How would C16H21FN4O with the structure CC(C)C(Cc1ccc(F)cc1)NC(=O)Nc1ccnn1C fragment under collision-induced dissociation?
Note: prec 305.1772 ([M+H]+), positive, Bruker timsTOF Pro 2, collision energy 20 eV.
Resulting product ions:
98.072 999 C4H8N3+
109.046 33 C7H6F+
124.051 227 C5H6N3O+
182.135 51 C11H17FN+
305.178 369 C16H22FN4O+
CCS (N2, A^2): 170.7
